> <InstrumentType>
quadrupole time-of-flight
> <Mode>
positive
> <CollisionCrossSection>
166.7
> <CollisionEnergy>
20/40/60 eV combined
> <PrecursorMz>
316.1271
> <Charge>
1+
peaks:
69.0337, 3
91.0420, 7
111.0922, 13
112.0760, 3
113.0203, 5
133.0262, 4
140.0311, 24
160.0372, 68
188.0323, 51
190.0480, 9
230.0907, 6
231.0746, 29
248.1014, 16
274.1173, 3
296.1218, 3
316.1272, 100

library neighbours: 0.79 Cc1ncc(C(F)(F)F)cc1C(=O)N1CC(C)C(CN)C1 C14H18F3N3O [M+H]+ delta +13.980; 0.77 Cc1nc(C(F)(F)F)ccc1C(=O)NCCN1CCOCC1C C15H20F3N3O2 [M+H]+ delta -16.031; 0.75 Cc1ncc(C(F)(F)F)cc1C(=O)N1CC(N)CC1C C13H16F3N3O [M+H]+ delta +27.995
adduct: [M+H]+
neutral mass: 315.1195
formula: C14H16F3N3O2
precursor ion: C14H17F3N3O2+
rdbe: 7
groups: amide; lactam; pyridine; trifluoromethyl
smiles: C(=O)(c1cc(C(F)(F)F)cnc1C)N1CCNC(=O)CC1C
